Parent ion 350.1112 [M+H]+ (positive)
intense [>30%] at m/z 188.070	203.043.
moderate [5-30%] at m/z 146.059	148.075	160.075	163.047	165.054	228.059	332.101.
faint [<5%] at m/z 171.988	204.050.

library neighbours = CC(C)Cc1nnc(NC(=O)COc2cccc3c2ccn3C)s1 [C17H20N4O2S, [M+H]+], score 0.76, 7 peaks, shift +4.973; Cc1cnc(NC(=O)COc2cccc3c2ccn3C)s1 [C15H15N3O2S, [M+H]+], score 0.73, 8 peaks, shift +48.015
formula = C17H14F3N3O2
precursor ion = C17H15F3N3O2+
fragments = 203.043 C8H6F3N2O+, 188.070 C11H10NO2+, 163.047 C6H6F3N2+, 160.075 C10H10NO+, 148.075 C9H10NO+
name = EiM08-38356
smiles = Cn1ccc2c(OCC(=O)Nc3ccc(C(F)(F)F)cn3)cccc21
instrument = Orbitrap ID-X
collision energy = 30% (normalized)
